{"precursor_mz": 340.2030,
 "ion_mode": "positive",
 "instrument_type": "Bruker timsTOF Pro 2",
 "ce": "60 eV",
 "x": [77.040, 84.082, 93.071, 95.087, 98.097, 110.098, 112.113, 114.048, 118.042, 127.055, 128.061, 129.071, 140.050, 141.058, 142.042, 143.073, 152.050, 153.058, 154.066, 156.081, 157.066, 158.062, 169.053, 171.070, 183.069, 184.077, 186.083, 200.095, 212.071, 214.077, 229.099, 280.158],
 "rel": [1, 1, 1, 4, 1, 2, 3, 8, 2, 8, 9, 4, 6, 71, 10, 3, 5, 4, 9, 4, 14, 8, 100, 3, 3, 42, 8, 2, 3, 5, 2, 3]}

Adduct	[M+H]+
Formula	C20H25N3O2
Smiles	COc1ccc(-c2cncc(C(=O)N3CCCC(C)C3CN)c2)cc1
